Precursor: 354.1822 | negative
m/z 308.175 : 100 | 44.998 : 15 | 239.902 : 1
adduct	[M+HCOO]-
neutral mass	309.1841
candidate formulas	C19H23N3O (-0.4 ppm), C9H21F2N9O (+0.9 ppm), C11H25ClFN7 (-1.3 ppm); 7 CHNOPSFCl formulas within 5 ppm
formula	C19H23N3O
fragments	308.175 C19H22N3O-
groups	amide; benzene ring
smiles	Cc1nc2ccc(NC(=O)CC3CC4CCC3C4)cc2nc1C
instrument	Orbitrap ID-X
collision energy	15% (normalized)
